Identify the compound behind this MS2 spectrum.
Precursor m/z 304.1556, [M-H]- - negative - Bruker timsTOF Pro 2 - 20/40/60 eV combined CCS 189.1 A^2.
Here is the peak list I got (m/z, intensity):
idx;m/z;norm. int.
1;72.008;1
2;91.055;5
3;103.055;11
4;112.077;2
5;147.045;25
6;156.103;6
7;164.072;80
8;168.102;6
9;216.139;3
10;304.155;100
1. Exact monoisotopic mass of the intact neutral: 305.1627
2. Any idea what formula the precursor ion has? C17H22NO4-
3. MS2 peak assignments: 164.072 C9H10NO2-; 147.045 C9H7O2-; 103.055 C8H7-
4. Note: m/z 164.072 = C9H10NO2-
5. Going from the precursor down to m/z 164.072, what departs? C8H12O2
6. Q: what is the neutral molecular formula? C17H23NO4
7. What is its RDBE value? 7
8. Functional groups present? carboxylic acid; amide; benzene ring
9. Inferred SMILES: C1CC(C)OC1CCC(=O)NC(Cc1ccccc1)C(=O)O
